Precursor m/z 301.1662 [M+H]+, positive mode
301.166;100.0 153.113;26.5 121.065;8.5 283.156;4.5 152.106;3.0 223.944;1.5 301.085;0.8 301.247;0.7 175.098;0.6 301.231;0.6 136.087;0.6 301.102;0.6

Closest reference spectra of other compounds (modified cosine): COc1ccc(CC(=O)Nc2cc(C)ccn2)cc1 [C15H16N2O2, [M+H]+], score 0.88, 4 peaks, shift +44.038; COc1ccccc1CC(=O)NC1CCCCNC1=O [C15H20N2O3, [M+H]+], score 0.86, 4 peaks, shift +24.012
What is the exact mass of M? 300.1586
Elemental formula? C16H20N4O2
Give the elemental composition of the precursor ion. C16H21N4O2+
Losses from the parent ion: H2O (water) to 283.156
Telltale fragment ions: 121.065 = methoxybenzyl
What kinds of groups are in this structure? amide, methoxy, benzene ring, pyrimidine
Structure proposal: COc1ccc(CC(=O)NCc2ccnc(N(C)C)n2)cc1
MS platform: Orbitrap ID-X
Collision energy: 20% (normalized)
